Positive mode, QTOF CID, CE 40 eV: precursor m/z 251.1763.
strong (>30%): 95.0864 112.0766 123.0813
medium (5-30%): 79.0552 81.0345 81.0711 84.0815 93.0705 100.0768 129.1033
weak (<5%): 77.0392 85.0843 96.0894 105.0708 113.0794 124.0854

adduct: [M+H]+
formula: C14H22N2O2
smiles: NC(=O)C1CCCN(C(=O)C=C2CCCCC2)C1
